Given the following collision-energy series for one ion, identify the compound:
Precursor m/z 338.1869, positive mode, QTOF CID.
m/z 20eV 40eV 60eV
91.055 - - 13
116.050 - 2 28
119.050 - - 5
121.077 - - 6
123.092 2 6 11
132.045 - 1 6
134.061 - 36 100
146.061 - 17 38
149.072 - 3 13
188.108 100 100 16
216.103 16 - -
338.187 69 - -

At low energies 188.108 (C12H14NO+) dominates the spectrum; 134.061 (C8H8NO+) does so at high energies.
1. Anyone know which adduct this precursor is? [M+H]+
2. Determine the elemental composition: C20H23N3O2
3. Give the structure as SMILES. Cc1ccnc(C)c1NC(=O)C(C(C)C)N1Cc2ccccc2C1=O
4. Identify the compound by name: (2R)-N-(2,4-dimethylpyridin-3-yl)-3-methyl-2-(1-oxo-2,3-dihydro-1H-isoindol-2-yl)butanamide
